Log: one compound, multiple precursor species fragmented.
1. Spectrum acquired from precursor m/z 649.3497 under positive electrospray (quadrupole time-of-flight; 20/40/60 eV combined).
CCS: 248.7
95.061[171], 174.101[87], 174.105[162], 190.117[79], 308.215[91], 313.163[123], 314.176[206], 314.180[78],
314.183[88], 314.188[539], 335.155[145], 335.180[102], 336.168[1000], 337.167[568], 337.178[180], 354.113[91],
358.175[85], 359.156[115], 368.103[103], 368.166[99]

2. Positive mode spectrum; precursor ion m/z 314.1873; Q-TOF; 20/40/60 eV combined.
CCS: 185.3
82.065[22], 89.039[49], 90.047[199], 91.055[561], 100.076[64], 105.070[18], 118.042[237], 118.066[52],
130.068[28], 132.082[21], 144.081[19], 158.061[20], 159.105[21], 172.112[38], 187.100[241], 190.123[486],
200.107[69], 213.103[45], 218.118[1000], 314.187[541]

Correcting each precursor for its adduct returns 313.1802 from 649.3497 as [2M+Na]+; 313.1800 from 314.1873 as [M+H]+.
Assigned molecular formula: C18H23N3O2
Give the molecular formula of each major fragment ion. from the [M+H]+ precursor, 218.118 C13H16NO2+, 190.123 C12H16NO+, 187.100 C12H13NO+, 91.055 C7H7+, 90.047 C7H6+
Propose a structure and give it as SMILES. Cc1cc(C)n(Cc2ccc(C(=O)N3CCC(CO)C3)cc2)n1
